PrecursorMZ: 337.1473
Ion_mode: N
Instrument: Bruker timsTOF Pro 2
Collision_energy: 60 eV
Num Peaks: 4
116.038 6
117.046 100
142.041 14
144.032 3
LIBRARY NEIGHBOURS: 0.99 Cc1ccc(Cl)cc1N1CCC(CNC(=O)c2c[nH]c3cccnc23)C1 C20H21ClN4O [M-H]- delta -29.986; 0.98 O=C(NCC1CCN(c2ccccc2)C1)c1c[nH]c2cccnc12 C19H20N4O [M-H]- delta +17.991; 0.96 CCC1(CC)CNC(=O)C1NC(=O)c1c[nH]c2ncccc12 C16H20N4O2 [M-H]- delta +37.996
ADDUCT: [M-H]-
CANDIDATE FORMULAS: C19H19FN4O (+0.8 ppm), C10H22N6O7 (-1.2 ppm), C14H22N6O2S (+6.2 ppm), C16H29ClFO2P (-9.5 ppm); 49 CHNOPSFCl formulas within 10 ppm
FORMULA: C19H19FN4O
SMILES: O=C(NCC1CCN(c2ccccc2F)C1)c1c[nH]c2cccnc12
